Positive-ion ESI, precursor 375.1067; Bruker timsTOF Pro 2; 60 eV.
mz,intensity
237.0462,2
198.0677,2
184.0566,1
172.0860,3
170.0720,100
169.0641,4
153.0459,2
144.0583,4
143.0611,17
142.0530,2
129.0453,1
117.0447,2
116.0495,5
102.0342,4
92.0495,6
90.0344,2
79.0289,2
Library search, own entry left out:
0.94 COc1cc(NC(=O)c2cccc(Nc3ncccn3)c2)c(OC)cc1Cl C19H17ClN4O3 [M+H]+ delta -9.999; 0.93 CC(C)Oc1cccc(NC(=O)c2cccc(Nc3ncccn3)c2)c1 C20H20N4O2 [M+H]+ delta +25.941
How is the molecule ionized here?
[M+H]+
Monoisotopic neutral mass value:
374.0991
Formulas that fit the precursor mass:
C18H13F3N4O2 (+1.0 ppm), C14H15N8O3P (-2.8 ppm), C11H10F4N10O (+5.1 ppm), C10H18ClF3N8S (-5.8 ppm); 144 CHNOPSFCl formulas within 10 ppm
Determine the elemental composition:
C18H13F3N4O2
Major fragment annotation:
102.0342 C7H4N+, 92.0495 C6H6N+
Determine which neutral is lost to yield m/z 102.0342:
C11H10F3N3O2
Molecular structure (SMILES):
c1ccc(Nc2ncccn2)cc1C(=O)Nc1cc(F)cc(OC(F)F)c1
